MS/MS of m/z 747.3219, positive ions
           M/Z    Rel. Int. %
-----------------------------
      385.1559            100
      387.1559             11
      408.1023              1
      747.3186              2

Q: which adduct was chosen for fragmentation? [2M+Na]+. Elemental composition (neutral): C19H26N2O3S. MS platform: Bruker timsTOF Pro 2. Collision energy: 20/40/60 eV combined. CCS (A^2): 269.1.
